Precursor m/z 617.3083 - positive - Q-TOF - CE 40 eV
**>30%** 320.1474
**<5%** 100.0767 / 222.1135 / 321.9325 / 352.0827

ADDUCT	[2M+Na]+
NEUTRAL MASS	297.1590
FORMULA	C16H19N5O
SMILES	Cc1nc2cc(C(=O)NCCCn3cccn3)ccc2n1C
